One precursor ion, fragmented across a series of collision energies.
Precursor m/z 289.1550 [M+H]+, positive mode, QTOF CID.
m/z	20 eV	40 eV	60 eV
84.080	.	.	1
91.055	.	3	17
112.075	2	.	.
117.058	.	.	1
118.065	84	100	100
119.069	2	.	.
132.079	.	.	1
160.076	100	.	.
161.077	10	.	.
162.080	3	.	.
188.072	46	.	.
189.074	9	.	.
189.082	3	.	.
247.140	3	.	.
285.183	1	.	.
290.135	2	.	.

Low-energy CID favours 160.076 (C10H10NO+), whereas high-energy CID favours 118.065 (C8H8N+).
Q: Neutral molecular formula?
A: C16H20N2O3
Q: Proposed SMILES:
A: CC(=O)N1c2ccccc2CC1C(=O)N1CCOC(C)C1
